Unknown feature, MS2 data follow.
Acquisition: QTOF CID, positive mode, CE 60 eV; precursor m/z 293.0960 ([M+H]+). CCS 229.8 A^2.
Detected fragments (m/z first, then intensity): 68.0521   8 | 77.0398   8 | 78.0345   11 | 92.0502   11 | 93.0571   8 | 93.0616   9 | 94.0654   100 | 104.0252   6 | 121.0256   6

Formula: C14H16N2O3S
Groups: amide, benzene ring
Smiles: Cn1cccc1CNC(=O)c1ccc(S(C)(=O)=O)cc1
Name: 4-methanesulfonyl-N-[(1-methyl-1H-pyrrol-2-yl)methyl]benzamide
